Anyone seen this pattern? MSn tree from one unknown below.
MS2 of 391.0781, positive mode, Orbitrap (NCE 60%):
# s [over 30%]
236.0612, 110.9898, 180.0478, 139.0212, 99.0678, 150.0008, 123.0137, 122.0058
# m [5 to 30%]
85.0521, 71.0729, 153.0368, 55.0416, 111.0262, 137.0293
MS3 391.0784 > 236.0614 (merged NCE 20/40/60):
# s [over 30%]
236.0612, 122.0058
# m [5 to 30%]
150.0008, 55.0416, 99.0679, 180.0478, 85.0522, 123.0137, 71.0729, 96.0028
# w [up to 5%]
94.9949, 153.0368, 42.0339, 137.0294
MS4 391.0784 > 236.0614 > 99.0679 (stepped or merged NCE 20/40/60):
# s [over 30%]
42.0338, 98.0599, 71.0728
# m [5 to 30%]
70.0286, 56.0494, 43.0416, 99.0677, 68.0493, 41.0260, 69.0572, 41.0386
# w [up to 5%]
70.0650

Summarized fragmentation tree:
C18H19N2O4S2+ -(C7H7O2S)-> C11H12N2O2S+
ADDUCT: [M+H]+
FORMULA: C18H18N2O4S2
SMILES: Cc1ccc(S(=O)(=O)c2nc(-c3cccs3)oc2N2CCOCC2)cc1
